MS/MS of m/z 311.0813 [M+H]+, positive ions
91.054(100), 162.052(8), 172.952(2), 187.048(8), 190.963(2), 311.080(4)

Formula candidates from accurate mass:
C10H8F2N8O2 (+0.6 ppm), C10H16F2N4OS2 (+2.1 ppm), C13H10N8S (-2.9 ppm), C15H13F3N2S (-3.6 ppm), C9H12F6N2O3 (-3.8 ppm); 34 CHNOPSFCl formulas within 5 ppm
What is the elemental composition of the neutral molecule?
C15H13F3N2S
Fragmentation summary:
162.052 C7H7F3N+, 91.054 C7H7+
Suggested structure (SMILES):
FC(F)(F)c1cccc(NC(=S)NCc2ccccc2)c1
Instrument:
Orbitrap ID-X
Which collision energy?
NCE 30%
